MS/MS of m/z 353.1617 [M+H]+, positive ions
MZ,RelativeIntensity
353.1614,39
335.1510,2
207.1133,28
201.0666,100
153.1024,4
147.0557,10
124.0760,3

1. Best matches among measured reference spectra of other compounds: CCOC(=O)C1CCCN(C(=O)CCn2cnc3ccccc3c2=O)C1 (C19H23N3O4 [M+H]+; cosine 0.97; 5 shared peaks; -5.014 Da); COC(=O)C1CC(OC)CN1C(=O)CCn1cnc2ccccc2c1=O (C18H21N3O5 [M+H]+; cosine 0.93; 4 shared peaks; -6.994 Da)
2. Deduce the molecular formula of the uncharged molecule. C19H20N4O3
3. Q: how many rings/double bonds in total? 12
4. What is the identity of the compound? 3-{3-[2-(5-methyl-1,2-oxazol-3-yl)pyrrolidin-1-yl]-3-oxopropyl}-3,4-dihydroquinazolin-4-one
5. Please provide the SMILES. c1cccc2ncn(CCC(=O)N3CCCC3c3cc(C)on3)c(=O)c12
6. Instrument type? Bruker timsTOF Pro 2
7. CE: 20 eV
8. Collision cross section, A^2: 176.1
